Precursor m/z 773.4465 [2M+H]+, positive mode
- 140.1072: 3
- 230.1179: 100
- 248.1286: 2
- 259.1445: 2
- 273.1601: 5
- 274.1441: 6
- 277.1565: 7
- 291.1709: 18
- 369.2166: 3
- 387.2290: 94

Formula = C22H30N2O4
Fragments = 387.2290 C22H31N2O4+; 291.1709 C16H23N2O3+; 277.1565 C15H21N2O3+; 274.1441 C16H20NO3+; 230.1179 C14H16NO2+
Name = N-(3-{1,9-dioxa-4-azaspiro[5.5]undecane-4-carbonyl}phenyl)cyclohexanecarboxamide
Smiles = O=C(Nc1cccc(C(=O)N2CCOC3(CCOCC3)C2)c1)C1CCCCC1
Instrument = Bruker timsTOF Pro 2
Collision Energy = 60 eV
Ccs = 279.2
